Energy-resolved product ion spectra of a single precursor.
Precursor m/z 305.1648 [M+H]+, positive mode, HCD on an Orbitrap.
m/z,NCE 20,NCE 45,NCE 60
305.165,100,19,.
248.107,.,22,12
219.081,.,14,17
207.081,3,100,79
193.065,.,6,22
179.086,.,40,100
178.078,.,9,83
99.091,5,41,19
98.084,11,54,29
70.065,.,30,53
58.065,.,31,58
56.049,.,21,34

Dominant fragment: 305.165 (C20H21N2O+) at low energy, 179.086 (C14H11+) at high energy.
Major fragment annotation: 248.107 C17H14NO+, 219.081 C16H11O+, 207.081 C15H11O+, 179.086 C14H11+, 178.078 C14H10+, 99.091 C5H11N2+, 98.084 C5H10N2+, 70.065 C4H8N+. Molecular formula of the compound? C20H20N2O. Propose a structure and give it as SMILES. CN1CCN(c2cc3ccccc3c(=O)c3ccccc23)CC1.
